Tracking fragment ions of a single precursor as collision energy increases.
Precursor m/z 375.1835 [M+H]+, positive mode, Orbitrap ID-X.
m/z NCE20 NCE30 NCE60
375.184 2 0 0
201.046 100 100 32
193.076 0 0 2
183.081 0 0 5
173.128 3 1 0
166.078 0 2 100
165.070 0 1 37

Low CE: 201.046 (C13H10Cl+) most intense. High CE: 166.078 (C13H10+) most intense.
{"fragments": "201.046 C13H10Cl+, 166.078 C13H10+, 165.070 C13H9+", "formula": "C21H27ClN2O2", "smiles": "OCCOCCN1CCN(C(c2ccccc2)c2ccc(Cl)cc2)CC1", "name": "hydroxyzine"}
